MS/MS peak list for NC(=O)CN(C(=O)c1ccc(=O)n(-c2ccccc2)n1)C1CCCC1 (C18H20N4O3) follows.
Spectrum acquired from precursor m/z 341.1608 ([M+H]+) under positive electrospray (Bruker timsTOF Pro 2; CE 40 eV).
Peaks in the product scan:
77.0393	23	C6H5+
105.0453	13
115.0549	20
171.0560	15	C10H7N2O+
199.0505	100	C11H7N2O2+
217.0614	3
228.0784	4	C12H10N3O2+
